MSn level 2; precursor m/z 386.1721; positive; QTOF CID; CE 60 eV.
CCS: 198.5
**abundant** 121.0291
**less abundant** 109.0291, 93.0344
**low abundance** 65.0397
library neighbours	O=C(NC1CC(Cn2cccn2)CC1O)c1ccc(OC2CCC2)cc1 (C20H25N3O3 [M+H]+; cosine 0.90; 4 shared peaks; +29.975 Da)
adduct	[M+H]+
candidate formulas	C20H23N3O5 (+2.7 ppm), C10H21F6N7O2 (-3.3 ppm), C16H33FNO2PS2 (-6.8 ppm), C18H22F3N3O3 (+9.1 ppm); 84 CHNOPSFCl formulas within 10 ppm
formula	C20H23N3O5
smiles	Cc1occc1C(=O)NC1CCN(C(=O)c2ccccc2OCC(N)=O)CC1
name	N-{1-[2-(carbamoylmethoxy)benzoyl]piperidin-4-yl}-2-methylfuran-3-carboxamide
